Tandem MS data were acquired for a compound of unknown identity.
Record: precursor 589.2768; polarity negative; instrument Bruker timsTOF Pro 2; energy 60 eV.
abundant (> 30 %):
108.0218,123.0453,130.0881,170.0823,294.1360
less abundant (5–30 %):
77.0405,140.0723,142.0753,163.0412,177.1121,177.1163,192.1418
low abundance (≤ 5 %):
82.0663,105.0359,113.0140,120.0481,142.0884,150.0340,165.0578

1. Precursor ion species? [2M-H]-
2. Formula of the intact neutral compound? C15H21NO5
3. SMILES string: COc1ccc(OCC(=O)NC(CC(C)C)C(=O)O)cc1
